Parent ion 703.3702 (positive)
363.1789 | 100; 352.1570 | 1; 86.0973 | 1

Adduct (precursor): [2M+Na]+
Best-fit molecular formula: C19H24N4O2
Q: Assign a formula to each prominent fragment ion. 363.1789 C19H24N4NaO2+
Connectivity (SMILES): COc1cccc2c1CCN(C(=O)NC1CCc3[nH]ncc3C1)CC2
MS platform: Bruker timsTOF Pro 2
Energy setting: 20/40/60 eV combined
CCS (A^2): 253.1
